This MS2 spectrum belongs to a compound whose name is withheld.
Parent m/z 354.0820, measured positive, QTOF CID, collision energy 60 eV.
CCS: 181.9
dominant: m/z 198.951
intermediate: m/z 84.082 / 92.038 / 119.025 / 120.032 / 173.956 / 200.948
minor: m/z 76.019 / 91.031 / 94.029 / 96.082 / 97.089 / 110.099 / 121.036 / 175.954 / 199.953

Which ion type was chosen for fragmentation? [M+H]+
From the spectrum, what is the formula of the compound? C15H20BrN3O2
Connectivity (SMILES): O=C(Nc1ccncc1Br)N1CCC(OC2CCC2)CC1
